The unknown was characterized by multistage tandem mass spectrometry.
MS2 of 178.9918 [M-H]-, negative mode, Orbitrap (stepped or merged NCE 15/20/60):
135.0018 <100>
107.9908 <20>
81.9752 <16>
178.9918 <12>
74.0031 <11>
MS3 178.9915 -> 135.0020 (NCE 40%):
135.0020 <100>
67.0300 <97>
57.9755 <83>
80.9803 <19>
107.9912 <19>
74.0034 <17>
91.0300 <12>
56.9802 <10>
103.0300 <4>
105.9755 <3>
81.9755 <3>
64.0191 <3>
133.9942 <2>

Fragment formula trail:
C7H3N2O2S- -(CO2)-> C6H3N2S-
Q: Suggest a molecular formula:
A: C7H4N2O2S
Q: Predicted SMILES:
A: O=C(O)c1ncnc2sccc12
